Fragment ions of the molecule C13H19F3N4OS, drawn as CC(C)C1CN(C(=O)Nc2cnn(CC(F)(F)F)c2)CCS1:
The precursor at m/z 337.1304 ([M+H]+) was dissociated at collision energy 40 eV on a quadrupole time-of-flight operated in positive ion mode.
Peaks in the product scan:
69.070:14[C5H9+] 76.022:8[C2H6NS+] 86.097:27[C5H12N+] 90.038:39[C3H8NS+] 101.043:35[C5H9S+] 104.017:8[C3H6NOS+] 110.022:13 116.017:9[C4H6NOS+] 129.074:17[C7H13S+] 146.101:100[C7H16NS+] 164.043:19[C5H5F3N3+] 192.038:6[C6H5F3N3O+]
